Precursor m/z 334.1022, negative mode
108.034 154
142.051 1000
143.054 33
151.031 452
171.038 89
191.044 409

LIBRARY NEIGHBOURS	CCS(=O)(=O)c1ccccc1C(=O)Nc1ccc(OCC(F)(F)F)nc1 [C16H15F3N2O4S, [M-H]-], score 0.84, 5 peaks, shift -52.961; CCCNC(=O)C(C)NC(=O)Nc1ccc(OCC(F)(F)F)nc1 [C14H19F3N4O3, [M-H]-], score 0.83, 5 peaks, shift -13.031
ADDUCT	[M-H]-
NEUTRAL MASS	335.1093
FORMULA	C13H16F3N3O4
PRECURSOR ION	C13H15F3N3O4-
FRAGMENTS	191.044 C7H6F3N2O-; 171.038 C7H5F2N2O-; 151.031 C7H4FN2O-; 142.051 C6H8NO3-
SMILES	N(C(=O)Nc1cccn(CC(F)(F)F)c1=O)C1(CO)CCOC1
INSTRUMENT	Bruker timsTOF Pro 2
COLLISION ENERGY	20/40/60 eV combined
CCS	175.7
